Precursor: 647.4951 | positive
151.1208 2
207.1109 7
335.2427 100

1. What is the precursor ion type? [2M+Na]+
2. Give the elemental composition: C16H32N4O2
3. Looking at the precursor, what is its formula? C32H64N8NaO4+
4. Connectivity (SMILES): CN(C)CC1CCN(C(=O)NCC(C)(C)N2CCOCC2)C1
5. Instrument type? Bruker timsTOF Pro 2
6. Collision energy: 20/40/60 eV combined
7. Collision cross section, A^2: 263.4
